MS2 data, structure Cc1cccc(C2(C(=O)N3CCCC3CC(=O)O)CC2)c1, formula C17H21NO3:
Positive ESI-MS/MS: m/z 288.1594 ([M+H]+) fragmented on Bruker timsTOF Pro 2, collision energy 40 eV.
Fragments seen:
> 30 %: 91.0539 [C7H7+]; 114.0558 [C5H8NO2+]; 115.0569 [C9H7+]; 129.0673; 131.0859 [C10H11+]
5–30 %: 116.0640 [C9H8+]
Collision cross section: 165.3
